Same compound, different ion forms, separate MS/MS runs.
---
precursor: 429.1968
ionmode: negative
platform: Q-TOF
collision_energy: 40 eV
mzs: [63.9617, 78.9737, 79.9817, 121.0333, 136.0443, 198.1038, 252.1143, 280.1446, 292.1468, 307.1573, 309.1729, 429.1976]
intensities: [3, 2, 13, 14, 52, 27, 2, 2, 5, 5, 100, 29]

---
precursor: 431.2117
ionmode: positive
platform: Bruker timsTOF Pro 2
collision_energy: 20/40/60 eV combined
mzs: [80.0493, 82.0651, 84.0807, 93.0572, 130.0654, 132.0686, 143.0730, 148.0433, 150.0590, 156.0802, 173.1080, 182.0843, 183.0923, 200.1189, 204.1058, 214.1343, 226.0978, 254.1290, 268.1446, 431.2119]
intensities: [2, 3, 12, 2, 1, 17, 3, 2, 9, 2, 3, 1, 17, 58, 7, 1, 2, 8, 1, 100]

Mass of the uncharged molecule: 430.2041 from 429.1968 as [M-H]-; 430.2044 from 431.2117 as [M+H]+.
{"formula": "C22H30N4O3S", "fragments": "from the [M-H]- precursor, 309.1729 C18H21N4O-; 198.1038 C12H12N3-; 136.0443 C4H10NO2S-; 121.0333 C4H9O2S-; 79.9817 H2NO2S-", "smiles": "C1CCc2nn(-c3ccccc3)c(NC(=O)C3CCN(S(=O)(=O)CCCC)CC3)c21"}
